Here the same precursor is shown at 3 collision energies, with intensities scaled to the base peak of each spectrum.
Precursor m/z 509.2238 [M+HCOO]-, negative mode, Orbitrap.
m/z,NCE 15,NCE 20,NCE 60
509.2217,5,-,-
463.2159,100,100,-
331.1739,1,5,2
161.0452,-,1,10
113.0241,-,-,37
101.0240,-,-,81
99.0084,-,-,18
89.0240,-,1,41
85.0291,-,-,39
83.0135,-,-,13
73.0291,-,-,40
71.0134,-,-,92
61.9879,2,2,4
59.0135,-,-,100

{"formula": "C21H36O11", "smiles": "O1C(COC2OCC(O)(CO)C2O)C(O)C(O)C(O)C1OC1CC2(C)CCC1C(C)(C)O2"}
